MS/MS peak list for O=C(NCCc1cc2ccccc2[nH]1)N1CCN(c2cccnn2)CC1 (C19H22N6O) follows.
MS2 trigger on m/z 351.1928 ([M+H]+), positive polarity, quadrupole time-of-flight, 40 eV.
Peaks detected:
- >30%: 144.0814 [C10H10N+]; 165.1141 [C8H13N4+]
- 5-30%: 122.0719 [C6H8N3+]; 148.0875 [C8H10N3+]; 187.0873 [C11H11N2O+]; 191.0933 [C9H11N4O+]
- <5%: 117.0709; 163.0621 [C7H7N4O+]
CCS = 173.1
